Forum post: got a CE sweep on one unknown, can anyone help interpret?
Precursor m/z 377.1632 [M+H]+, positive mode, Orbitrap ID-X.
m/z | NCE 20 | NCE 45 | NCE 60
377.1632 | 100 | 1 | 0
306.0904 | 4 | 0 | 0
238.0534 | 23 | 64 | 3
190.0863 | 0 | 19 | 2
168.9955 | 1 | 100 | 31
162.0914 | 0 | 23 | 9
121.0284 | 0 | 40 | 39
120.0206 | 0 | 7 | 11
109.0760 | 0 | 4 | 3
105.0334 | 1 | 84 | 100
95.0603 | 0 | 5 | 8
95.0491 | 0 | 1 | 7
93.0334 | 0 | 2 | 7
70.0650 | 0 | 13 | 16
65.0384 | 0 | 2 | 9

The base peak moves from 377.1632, C18H25N4O3S+, at the lowest energy to 105.0334, C7H5O+, at the highest.
Which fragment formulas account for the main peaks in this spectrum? 238.0534 C11H12NO3S+, 168.9955 C7H5O3S+, 162.0914 C10H12NO+, 105.0334 C7H5O+, 70.0650 C4H8N+. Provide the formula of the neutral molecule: C18H24N4O3S. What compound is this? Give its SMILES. Cn1cc(CCCNC(=O)c2cccc(S(=O)(=O)N3CCCC3)c2)cn1.
